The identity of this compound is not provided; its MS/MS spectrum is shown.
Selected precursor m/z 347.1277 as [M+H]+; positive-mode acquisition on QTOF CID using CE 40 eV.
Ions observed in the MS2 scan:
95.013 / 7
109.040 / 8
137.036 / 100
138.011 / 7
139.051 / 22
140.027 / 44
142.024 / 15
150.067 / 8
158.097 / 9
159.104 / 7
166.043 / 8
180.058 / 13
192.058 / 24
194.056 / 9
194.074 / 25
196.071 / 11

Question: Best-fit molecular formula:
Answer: C17H19ClN4O2
Question: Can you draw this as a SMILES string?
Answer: N(CC1CCN(c2ccc(Cl)cc2)C1)C(=O)c1ccc(=O)n(C)n1
